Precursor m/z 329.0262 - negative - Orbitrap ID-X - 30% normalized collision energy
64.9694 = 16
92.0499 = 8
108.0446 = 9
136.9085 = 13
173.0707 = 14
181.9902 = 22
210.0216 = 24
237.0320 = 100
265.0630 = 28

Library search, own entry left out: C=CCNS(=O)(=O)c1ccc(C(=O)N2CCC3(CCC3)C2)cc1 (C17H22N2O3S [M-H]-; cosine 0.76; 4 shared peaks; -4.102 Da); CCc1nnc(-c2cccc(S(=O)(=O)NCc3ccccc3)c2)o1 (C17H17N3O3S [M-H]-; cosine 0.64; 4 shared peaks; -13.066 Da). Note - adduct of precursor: [M-H]-. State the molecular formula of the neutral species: C12H14N2O5S2. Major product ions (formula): 265.0630 C12H13N2O3S-, 237.0320 C10H9N2O3S-, 210.0216 C9H8NO3S-, 181.9902 C7H4NO3S-, 64.9694 HO2S-. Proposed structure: O=C1CCS(=O)(=O)N1c1ccc(S(=O)(=O)NC2CC2)cc1.
